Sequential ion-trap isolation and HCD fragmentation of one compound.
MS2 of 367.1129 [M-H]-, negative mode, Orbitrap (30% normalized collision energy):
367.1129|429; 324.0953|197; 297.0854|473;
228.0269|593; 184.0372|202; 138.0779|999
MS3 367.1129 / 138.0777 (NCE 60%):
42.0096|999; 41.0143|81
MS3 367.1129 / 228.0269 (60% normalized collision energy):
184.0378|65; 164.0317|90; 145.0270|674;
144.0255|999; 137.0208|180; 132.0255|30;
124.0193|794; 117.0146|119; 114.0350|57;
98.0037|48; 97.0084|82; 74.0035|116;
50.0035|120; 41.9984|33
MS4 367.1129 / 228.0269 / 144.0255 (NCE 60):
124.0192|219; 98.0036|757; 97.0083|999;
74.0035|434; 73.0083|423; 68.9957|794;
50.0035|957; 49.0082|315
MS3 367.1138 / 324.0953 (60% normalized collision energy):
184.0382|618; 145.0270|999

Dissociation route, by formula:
C15H14F3N6O2-, minus C10H6F3NO2 gives C5H8N5-
Question: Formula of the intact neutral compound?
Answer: C15H15F3N6O2
Question: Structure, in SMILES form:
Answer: O=C(NCC(=O)N1CCCC1c1nn[nH]n1)c1ccc(C(F)(F)F)cc1
